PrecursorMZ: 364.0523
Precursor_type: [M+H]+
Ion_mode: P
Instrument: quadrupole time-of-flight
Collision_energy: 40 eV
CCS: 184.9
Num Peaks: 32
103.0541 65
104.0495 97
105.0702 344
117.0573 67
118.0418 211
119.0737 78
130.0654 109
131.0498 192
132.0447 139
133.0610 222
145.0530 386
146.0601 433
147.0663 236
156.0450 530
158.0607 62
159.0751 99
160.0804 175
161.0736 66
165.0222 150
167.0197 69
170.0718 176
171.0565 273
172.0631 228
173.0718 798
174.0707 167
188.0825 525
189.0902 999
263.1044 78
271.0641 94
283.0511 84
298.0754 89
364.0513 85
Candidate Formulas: C8H16Cl2FN7O2S (+0.8 ppm), C16H12Cl2FN5 (-1.0 ppm), C16H14ClN3O3S (+1.6 ppm), C11H8F3N5O6 (+6.5 ppm); 138 CHNOPSFCl formulas within 10 ppm
Formula: C16H14ClN3O3S
Fragments: 283.0511 C15H11N2O2S+, 188.0825 C10H10N3O+, 173.0718 C10H9N2O+, 170.0718 C10H8N3+, 158.0607 C10H8NO+, 156.0450 C10H6NO+
Rdbe: 11
Smiles: COc1ccccc1-c1cc(NS(=O)(=O)c2cccc(Cl)c2)[nH]n1
Name: 3-chloro-N-[3-(2-methoxyphenyl)-1H-pyrazol-5-yl]benzene-1-sulfonamide
